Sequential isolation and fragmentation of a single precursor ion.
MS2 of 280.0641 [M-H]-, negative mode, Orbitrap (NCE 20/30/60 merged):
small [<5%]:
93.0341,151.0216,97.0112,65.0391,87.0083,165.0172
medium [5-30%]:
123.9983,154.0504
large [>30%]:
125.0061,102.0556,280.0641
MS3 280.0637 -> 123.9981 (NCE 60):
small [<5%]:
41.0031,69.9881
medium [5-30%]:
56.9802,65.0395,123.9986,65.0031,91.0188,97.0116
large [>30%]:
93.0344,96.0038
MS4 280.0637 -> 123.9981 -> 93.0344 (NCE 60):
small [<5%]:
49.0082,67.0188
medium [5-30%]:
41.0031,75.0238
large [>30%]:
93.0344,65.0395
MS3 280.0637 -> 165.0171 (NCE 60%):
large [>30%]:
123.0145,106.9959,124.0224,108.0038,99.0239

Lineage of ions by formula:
C13H14NO4S- -(C7H10NO3)-> C6H4OS-
1. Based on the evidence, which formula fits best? C13H15NO4S
2. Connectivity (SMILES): CC(C)(NC(=O)C1CSc2ccccc2O1)C(=O)O
